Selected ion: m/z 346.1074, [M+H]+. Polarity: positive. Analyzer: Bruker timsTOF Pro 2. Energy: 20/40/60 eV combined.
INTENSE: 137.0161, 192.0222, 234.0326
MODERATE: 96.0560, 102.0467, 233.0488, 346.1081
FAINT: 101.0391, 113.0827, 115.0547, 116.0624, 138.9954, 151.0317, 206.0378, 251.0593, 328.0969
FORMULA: C16H16ClN5O2
GROUPS: amide, benzene ring, aryl chloride
NAME: 3-[5-(4-chlorophenyl)-1,3-oxazol-2-yl]-N-[1-(1H-1,2,4-triazol-3-yl)ethyl]propanamide
SMILES: CC(NC(=O)CCc1ncc(-c2ccc(Cl)cc2)o1)c1nc[nH]n1
